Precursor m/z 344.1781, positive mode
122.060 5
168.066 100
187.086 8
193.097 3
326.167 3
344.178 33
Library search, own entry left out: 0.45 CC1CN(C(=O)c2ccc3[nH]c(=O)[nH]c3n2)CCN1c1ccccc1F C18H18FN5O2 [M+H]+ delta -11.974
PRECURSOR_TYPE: [M+H]+
Which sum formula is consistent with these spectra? C19H22FN3O2
Instrument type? Orbitrap ID-X
Collision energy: NCE 20%
